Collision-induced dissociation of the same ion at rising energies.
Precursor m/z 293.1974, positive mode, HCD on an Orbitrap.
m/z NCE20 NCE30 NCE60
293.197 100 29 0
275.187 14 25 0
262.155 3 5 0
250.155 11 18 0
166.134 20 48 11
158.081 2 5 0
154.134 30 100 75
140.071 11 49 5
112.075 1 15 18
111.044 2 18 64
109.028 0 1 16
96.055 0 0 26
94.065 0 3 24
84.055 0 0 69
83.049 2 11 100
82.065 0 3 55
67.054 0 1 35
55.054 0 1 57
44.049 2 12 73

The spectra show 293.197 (C15H25N4O2+) as the strongest signal at low energy, with 83.049 (C5H7O+) taking its place at high energy.
Adduct: [M+H]+
Fragments: 275.187 C15H23N4O+; 250.155 C13H20N3O2+; 166.134 C9H16N3+; 154.134 C8H16N3+; 140.071 C7H10NO2+; 112.075 C6H10NO+; 111.044 C6H7O2+; 109.028 C6H5O2+
Formula: C15H24N4O2
Smiles: CC(C)CCn1ccc(NC(=O)C23CNCC2COC3)n1
